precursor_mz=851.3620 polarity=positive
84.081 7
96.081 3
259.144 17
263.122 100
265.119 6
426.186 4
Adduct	[2M+H]+
Neutral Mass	425.1773
Formula	C23H27N3O3S
Smiles	N1(CC(=O)Nc2cccc(SC)c2)CCCCC1C(=O)Nc1ccc2c(c1)CCO2
Instrument	Bruker timsTOF Pro 2
Collision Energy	60 eV
Ccs	286.4
